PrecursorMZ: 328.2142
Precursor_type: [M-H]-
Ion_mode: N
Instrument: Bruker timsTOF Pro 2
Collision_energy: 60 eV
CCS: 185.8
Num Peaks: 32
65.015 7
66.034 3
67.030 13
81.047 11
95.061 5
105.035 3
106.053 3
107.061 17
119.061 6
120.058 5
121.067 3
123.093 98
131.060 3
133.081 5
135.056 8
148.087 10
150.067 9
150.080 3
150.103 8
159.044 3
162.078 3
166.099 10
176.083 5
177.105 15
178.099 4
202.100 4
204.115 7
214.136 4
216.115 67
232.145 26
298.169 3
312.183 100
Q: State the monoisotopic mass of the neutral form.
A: 329.2216
Q: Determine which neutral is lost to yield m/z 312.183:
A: CH4
Q: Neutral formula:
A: C18H27N5O
Q: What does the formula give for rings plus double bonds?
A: 8
Q: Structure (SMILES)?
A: CCn1ccnc1C1CCCCN1C(=O)c1cc(C(C)(C)C)n[nH]1
Q: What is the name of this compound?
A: 1-(3-tert-butyl-1H-pyrazole-5-carbonyl)-2-(1-ethyl-1H-imidazol-2-yl)piperidine
